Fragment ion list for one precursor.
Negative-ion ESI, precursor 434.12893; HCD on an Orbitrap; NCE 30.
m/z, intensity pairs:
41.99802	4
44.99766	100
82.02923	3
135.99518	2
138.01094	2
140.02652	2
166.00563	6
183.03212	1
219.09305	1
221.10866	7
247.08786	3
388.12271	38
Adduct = [M+HCOO]-
Formula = C20H21ClFN3O2
Groups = lactam, urea, benzene ring, aryl fluoride, aryl chloride
Smiles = O=C(NCc1ccc(Cl)cc1)NCC1CC(=O)N(Cc2ccc(F)cc2)C1
